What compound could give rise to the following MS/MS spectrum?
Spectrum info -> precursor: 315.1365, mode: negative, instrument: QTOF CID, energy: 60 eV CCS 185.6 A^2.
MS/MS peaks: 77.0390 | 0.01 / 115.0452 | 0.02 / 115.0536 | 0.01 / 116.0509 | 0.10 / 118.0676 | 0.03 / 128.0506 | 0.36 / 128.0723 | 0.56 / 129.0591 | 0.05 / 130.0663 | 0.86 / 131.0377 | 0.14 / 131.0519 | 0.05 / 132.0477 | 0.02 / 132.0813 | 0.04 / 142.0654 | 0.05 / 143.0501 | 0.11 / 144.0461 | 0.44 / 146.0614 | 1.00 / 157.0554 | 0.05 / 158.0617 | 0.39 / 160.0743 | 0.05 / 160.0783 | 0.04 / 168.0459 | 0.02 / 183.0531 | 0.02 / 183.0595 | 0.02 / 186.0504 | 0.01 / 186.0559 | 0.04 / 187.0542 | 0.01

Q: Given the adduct [M-H]-, what is the neutral mass? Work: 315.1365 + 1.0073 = 316.1438 Da.
Against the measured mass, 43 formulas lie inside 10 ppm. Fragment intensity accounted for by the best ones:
C15H17FN6O -3.2 ppm, 98%
C17H20N2O4 +4.6 ppm, 99%
C11H21N6O3P +7.9 ppm, 99%
Coverage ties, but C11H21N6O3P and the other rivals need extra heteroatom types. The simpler C17H20N2O4 is right (+4.6 ppm; RDBE 9).
Given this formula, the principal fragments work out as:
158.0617 C10H8NO-, loss of C7H11NO3
146.0614 C9H8NO-, loss of C8H11NO3
144.0461 C9H6NO-, loss of C8H13NO3
143.0501 C10H7O-, loss of C7H12N2O3
131.0377 C8H5NO-, loss of C9H14NO3
130.0663 C9H8N-, loss of C8H11NO4
128.0723 C6H10NO2-, loss of C11H9NO2
128.0506 C9H6N-, loss of C8H13NO4
116.0509 C8H6N-, loss of C9H13NO4
We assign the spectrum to 1-[2-(2-oxo-1,2,3,4-tetrahydroquinolin-1-yl)acetyl]piperidine-3-carboxylic acid, formula C17H20N2O4, SMILES O=C(O)C1CCCN(C(=O)CN2C(=O)CCc3ccccc32)C1.
